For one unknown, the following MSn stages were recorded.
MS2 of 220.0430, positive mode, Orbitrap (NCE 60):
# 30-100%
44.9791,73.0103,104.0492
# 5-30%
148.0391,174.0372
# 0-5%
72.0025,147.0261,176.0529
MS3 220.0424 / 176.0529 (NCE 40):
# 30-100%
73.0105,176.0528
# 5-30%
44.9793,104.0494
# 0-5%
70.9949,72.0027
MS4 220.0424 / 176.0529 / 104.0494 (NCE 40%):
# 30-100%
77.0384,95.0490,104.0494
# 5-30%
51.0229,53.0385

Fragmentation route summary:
C11H10NO2S+, minus CO2 gives C10H10NS+
adduct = [M+H]+
formula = C11H9NO2S
smiles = Cc1csc(-c2ccc(C(=O)O)cc2)n1
name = 4-(4-methyl-1,3-thiazol-2-yl)benzoic acid
